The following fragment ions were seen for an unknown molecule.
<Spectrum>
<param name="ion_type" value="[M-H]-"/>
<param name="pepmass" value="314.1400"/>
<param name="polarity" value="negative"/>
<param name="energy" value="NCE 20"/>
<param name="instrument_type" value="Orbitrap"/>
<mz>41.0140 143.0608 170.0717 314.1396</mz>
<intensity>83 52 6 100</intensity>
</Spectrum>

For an [M-H]- ion, the uncharged species has mass 314.1400 + 1.0073 = 315.1473 Da.
Mass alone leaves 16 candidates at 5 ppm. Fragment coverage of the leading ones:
C11H21N7O2S -1.5 ppm, 96%
C8H19F2N7O4 +2.0 ppm, 96%
C19H17N5 -3.6 ppm, 100%
Fragment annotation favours C19H17N5, with a -3.6 ppm error and RDBE of 14.
What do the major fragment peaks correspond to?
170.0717 C10H8N3-, loss of C9H8N2
143.0608 C9H7N2-, loss of C10H9N3
41.0140 CHN2-, loss of C18H15N3
Observed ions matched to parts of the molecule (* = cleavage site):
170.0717 *C(=NC(C)c1ccccc1)NC#N
143.0608 *Nc1cccc2ncccc12
Structure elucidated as CC(N=C(NC#N)Nc1cccc2ncccc12)c1ccccc1; its formula is C19H17N5.
Stereochemistry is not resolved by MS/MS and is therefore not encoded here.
